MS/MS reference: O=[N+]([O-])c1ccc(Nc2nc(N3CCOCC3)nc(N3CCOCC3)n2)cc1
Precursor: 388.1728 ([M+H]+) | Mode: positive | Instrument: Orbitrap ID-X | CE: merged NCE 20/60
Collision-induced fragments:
388.1727 : 100; 298.1539 : 41; 342.1796 : 32; 285.1461 : 24; 113.0707 : 17; 138.0660 : 16; 241.1195 : 10; 232.0830 : 8; 254.1275 : 8; 186.0899 : 8; 69.0445 : 7; 344.1466 : 7
